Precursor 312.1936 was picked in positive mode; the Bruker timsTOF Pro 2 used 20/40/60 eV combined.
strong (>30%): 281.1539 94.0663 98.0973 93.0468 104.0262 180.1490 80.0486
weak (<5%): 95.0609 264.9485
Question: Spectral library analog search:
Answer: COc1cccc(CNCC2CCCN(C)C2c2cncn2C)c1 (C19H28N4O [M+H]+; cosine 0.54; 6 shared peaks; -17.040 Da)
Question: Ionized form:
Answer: [M+H]+
Question: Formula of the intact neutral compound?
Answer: C16H21N7
Question: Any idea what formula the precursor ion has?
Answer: C16H22N7+
Question: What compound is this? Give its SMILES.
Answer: n1(C)nccc1C1C(CNc2cnc(C#N)cn2)CCCN1C
Question: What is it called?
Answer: 5-({[(2R,3S)-1-methyl-2-(1-methyl-1H-pyrazol-5-yl)piperidin-3-yl]methyl}amino)pyrazine-2-carbonitrile
